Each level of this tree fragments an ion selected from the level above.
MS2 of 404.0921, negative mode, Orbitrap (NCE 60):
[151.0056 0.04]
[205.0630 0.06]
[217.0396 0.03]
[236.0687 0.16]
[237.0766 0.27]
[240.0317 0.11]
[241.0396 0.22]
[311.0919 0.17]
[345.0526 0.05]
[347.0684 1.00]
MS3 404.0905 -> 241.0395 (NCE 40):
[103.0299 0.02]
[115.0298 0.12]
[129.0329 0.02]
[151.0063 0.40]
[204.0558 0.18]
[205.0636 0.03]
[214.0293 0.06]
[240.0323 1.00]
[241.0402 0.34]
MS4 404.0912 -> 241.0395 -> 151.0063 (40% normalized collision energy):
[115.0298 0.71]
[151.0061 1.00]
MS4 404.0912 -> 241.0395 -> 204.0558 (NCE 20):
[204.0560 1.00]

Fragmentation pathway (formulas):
C21H15ClN5O2- -(C7H12ClO2)-> C14H3N5-
{"adduct": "[M-H]-", "formula": "C21H16ClN5O2", "name": "4-{2-[(4-CHLOROPHENYL)AMINO]-1H-1,3-BENZODIAZOLE-5-CARBONYL}-N-METHYLPYRIDINE-2-CARBOXAMIDE", "smiles": "c1cc(Cl)ccc1Nc1nc2ccc(C(=O)c3ccnc(C(=O)NC)c3)cc2[nH]1"}
